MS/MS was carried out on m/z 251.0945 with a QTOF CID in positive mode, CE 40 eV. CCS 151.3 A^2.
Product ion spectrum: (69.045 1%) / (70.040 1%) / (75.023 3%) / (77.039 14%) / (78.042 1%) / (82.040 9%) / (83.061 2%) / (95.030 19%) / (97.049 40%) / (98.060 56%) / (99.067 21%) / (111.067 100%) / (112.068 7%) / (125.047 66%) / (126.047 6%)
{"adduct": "[M+H]+", "formula": "C11H11FN4O2", "smiles": "Cn1cnnc1NC(=O)COc1ccccc1F", "name": "2-(2-fluorophenoxy)-N-(4-methyl-4H-1,2,4-triazol-3-yl)acetamide"}
